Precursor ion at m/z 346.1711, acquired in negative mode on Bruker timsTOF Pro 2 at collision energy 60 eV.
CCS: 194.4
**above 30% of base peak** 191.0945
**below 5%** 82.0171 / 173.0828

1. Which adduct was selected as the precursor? [M-H]-
2. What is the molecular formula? C17H25N5OS
3. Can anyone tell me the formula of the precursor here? C17H24N5OS-
4. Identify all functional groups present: amide; pyrazole
5. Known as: N-[5-(cyclohexylmethyl)-1,3,4-thiadiazol-2-yl]-3-(1,5-dimethyl-1H-pyrazol-4-yl)propanamide
6. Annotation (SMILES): C1CCC(Cc2nnc(NC(=O)CCc3cnn(C)c3C)s2)CC1
